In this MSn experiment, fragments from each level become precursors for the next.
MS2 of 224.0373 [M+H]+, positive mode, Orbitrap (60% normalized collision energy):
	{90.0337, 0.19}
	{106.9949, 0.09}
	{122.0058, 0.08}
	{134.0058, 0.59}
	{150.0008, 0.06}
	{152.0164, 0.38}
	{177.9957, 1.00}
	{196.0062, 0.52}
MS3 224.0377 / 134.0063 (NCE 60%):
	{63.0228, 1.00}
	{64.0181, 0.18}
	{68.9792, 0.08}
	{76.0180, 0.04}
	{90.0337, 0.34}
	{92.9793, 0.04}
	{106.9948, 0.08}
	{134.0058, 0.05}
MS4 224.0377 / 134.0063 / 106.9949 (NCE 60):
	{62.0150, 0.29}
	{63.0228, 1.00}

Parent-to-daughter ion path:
C10H10NO3S+, minus C3H6O3 gives C7H4NS+, minus CHN gives C6H3S+
Deduce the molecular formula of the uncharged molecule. C10H9NO3S. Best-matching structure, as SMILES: c1cnc2sc(C(=O)O)cc2c1OCC.
